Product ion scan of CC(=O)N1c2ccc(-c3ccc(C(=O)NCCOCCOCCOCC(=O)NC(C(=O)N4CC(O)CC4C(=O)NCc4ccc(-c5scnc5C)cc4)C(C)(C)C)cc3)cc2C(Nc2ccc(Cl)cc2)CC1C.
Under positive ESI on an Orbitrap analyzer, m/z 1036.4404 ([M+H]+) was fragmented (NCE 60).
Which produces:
<Mz>86.0598 188.0530 205.0886 247.0996 248.1082 275.1191 290.1187 333.1612</Mz>
<h>21.1 100.0 50.6 13.7 10.3 20.7 56.2 31.9</h>
<assignment>"C4H8NO+" "C11H10NS+" "" "" "" "" "" ""</assignment>
